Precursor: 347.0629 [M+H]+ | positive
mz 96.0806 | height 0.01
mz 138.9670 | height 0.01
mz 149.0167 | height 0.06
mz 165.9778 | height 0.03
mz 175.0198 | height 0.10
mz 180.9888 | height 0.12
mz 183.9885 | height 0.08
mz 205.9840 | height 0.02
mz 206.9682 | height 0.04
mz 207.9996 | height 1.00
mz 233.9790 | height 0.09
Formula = C15H14N4O2S2
Smiles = C=CC1OCCC1NC(=O)Nc1nc2ccc3scnc3c2s1
Instrument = Orbitrap ID-X
Collision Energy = NCE 60
